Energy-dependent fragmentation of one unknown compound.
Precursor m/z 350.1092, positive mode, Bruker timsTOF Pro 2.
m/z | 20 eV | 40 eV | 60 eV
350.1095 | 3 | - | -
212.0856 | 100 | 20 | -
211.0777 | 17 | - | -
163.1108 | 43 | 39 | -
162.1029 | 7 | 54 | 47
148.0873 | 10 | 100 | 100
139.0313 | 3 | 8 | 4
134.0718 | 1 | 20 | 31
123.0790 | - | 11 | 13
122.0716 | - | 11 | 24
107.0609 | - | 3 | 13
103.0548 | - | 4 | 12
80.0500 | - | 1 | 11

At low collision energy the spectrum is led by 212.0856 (C9H14N3OS+); at high energy, 148.0873 (C8H10N3+) takes over.
adduct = [M+H]+
fragments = 212.0856 C9H14N3OS+, 211.0777 C9H13N3OS+, 162.1029 C9H12N3+, 148.0873 C8H10N3+, 134.0718 C7H8N3+, 122.0716 C6H8N3+, 107.0609 C6H7N2+, 103.0548 C8H7+
formula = C17H20ClN3OS
smiles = CC(c1ccc(Cl)cc1)S(=O)Cc1nnc(C2CC2)n1C1CC1
